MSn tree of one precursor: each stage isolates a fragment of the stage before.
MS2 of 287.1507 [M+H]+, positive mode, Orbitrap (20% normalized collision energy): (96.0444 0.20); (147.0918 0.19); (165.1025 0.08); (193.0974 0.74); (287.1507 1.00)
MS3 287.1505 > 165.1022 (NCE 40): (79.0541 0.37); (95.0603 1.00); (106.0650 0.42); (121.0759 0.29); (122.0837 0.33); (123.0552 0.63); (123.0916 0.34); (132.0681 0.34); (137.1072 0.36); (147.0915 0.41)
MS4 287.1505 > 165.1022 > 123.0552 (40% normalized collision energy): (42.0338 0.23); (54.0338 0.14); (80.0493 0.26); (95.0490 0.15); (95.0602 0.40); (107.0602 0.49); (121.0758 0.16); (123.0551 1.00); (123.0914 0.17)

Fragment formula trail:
C15H19N4O2+ -(C6H6N2O)-> C9H13N2O+ -(C3H6)-> C6H7N2O+
Top-ranked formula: C15H18N4O2
Structure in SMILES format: Cn1cc(C(=O)Nc2ccncc2)c(C2CCOCC2)n1
